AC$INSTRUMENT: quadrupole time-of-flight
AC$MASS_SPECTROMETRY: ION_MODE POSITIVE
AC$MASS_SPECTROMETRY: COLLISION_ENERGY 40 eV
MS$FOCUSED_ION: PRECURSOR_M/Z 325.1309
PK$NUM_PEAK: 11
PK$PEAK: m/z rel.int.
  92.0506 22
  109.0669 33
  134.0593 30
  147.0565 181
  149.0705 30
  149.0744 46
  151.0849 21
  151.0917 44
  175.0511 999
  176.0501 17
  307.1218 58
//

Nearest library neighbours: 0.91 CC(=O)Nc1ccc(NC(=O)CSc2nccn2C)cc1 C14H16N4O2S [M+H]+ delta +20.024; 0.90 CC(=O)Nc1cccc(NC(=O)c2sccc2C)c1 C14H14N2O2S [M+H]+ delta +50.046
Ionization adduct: [M+H]+
Neutral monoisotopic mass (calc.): 324.1222
What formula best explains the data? C17H16N4O3
Q: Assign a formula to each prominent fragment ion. 307.1218 C17H15N4O2+, 175.0511 C9H7N2O2+, 149.0705 C8H9N2O+, 147.0565 C8H7N2O+, 134.0593 C8H8NO+
Annotation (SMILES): CC(=O)Nc1cccc(NC(=O)c2ccc3c(c2)[nH]c(=O)n3C)c1
